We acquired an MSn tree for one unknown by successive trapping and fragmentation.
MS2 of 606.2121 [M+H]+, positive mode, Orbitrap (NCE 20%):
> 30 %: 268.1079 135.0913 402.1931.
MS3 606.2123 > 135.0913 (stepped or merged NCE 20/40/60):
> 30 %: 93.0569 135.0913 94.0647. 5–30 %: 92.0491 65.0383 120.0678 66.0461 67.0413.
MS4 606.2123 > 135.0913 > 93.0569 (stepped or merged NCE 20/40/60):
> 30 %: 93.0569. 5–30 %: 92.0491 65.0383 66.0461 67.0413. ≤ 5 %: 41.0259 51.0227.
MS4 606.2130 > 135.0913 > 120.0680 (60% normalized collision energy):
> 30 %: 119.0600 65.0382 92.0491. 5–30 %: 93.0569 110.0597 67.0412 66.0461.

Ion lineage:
C32H28F4N5O3+ -(C24H17F4N3O3)-> C8H11N2+ -(C2H4N)-> C6H7N+
C32H28F4N5O3+ -(C24H17F4N3O3)-> C8H11N2+ -(CH3)-> C7H8N2+
Question: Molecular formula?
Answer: C32H27F4N5O3
Question: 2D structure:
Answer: CCOc1ccc(-n2c(C(C)N(Cc3cccnc3)C(=O)Cc3ccc(F)c(C(F)(F)F)c3)nc3ncccc3c2=O)cc1
